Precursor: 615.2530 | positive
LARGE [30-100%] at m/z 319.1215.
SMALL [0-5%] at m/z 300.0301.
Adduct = [2M+Na]+
Formula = C18H17FN2O
Fragments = 319.1215 C18H17FN2NaO+
Instrument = Bruker timsTOF Pro 2
Collision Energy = 40 eV
Ccs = 219.7
